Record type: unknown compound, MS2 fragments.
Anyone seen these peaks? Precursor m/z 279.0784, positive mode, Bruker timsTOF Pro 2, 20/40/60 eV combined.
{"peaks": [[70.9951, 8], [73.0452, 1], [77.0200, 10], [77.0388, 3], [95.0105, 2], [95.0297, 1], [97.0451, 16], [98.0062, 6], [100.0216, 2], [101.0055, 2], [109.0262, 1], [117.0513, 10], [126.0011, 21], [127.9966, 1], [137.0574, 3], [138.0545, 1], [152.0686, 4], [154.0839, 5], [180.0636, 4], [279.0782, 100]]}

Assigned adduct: [M+H]+. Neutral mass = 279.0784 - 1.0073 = 278.0711 Da.
10 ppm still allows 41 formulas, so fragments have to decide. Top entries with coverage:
C10H12F2N2O5 -1.1 ppm, 91%
C11H13F3N2OS +3.8 ppm, 100%
C9H10N8OS +4.7 ppm, 87%
Result: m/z 154.0839 explained (C6H11F3N+, C11H13F3N2OS); not explained (C10H12F2N2O5).
Most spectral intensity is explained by C11H13F3N2OS; it sits at +3.8 ppm with RDBE 5.
Reading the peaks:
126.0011 C5H4NOS+, loss of C6H10F3N
117.0513 C6H7F2+, loss of C5H7FN2OS
98.0062 C4H4NS+, loss of C7H10F3NO
97.0451 C6H6F+, loss of C5H8F2N2OS
77.0200 C3H3F2+, loss of C8H11FN2OS
Fragment-to-structure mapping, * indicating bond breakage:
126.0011 *C(=O)c1scnc1C
98.0062 *c1scnc1C
Output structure Cc1ncsc1C(=O)N1CCCC(C(F)(F)F)C1, formula C11H13F3N2OS.
